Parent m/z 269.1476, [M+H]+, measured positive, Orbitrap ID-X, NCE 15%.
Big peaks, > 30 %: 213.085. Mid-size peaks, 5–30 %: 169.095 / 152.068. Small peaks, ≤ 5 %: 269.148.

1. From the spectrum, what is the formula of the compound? C11H19F3N2O2
2. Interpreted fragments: 213.085 C7H12F3N2O2+; 169.095 C6H12F3N2+; 152.068 C6H9F3N+
3. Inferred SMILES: CC(C)(C)OC(=O)NC1CNCC(C(F)(F)F)C1
